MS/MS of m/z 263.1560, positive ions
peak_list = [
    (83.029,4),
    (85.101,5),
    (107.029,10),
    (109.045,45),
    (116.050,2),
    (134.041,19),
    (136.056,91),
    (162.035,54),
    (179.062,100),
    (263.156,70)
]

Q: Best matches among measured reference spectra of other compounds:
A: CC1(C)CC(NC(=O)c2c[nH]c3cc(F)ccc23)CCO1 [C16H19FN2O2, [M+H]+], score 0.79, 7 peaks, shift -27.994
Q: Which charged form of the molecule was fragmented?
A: [M+H]+
Q: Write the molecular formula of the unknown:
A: C15H19FN2O
Q: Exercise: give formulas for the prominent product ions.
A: 179.062 C9H8FN2O+; 162.035 C9H5FNO+; 136.056 C8H7FN+; 134.041 C8H5FN+; 109.045 C7H6F+; 85.101 C6H13+
Q: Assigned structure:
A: CC(NC(=O)c1c[nH]c2cc(F)ccc12)C(C)(C)C
Q: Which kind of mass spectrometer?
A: Bruker timsTOF Pro 2
Q: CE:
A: stepped 20/40/60 eV
Q: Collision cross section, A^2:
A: 163.8
